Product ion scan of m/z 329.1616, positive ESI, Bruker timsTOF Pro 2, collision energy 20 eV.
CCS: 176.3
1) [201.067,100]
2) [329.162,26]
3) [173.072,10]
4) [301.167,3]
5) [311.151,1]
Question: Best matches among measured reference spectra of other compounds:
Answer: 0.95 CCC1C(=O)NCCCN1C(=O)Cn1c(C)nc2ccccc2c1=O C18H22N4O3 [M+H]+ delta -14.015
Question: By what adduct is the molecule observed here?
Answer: [M+H]+
Question: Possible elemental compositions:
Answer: C17H20N4O3 (+2.4 ppm), C15H17FN8 (-5.2 ppm), C15H30Cl2O3 (-8.8 ppm), C15H19F3N4O (+9.8 ppm); 44 CHNOPSFCl formulas within 10 ppm
Question: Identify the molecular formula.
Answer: C17H20N4O3
Question: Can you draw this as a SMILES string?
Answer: Cc1nc2ccccc2c(=O)n1CC(=O)N1CCCNC(=O)C1C
